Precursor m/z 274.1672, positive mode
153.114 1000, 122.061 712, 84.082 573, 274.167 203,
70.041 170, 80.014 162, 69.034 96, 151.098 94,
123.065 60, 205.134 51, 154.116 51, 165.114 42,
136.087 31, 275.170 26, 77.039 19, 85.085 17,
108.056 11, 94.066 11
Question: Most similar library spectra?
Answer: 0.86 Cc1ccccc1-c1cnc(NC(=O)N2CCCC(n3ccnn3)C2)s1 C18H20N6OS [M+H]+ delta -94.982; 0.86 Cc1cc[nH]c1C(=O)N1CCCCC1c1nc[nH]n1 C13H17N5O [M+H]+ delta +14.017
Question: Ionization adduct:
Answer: [M+H]+
Question: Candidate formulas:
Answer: C11H20FN5O2 (-0.7 ppm), C6H21ClFN9 (+2.5 ppm), C13H24ClN3O (-3.2 ppm), C14H19N5O (+3.5 ppm); 10 CHNOPSFCl formulas within 10 ppm
Question: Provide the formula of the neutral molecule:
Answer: C14H19N5O
Question: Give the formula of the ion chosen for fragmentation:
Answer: C14H20N5O+
Question: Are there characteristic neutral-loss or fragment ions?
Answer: 84.082 = tetrahydropyridinium (piperidine type)
Question: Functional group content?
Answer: tertiary amine; piperidine
Question: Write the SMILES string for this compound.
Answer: c1nc(C2CCCCN2Cc2cnoc2C2CC2)n[nH]1
Question: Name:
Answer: 1-[(5-cyclopropyl-1,2-oxazol-4-yl)methyl]-2-(1H-1,2,4-triazol-3-yl)piperidine
Question: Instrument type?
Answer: Bruker timsTOF Pro 2
Question: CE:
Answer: stepped 20/40/60 eV
